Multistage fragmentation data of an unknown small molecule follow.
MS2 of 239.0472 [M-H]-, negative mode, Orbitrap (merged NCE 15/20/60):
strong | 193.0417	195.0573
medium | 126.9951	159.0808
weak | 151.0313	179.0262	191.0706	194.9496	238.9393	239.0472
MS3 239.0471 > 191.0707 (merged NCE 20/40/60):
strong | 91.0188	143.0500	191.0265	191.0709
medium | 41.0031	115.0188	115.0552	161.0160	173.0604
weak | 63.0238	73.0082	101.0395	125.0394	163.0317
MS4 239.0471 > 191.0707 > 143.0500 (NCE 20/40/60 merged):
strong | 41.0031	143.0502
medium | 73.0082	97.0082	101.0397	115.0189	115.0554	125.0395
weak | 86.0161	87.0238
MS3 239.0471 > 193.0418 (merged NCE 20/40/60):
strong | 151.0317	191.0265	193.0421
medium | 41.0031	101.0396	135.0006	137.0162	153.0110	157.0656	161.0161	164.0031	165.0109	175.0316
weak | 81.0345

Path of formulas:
C12H12ClO3- -(CHCl)-> C11H11O3- -(CH4O2)-> C10H7O-
C12H12ClO3- -(CH2O2)-> C11H10ClO-
- Formula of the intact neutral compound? C12H13ClO3
- Output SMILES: C1CC(C(=O)O)(c2ccc(Cl)cc2)CCO1
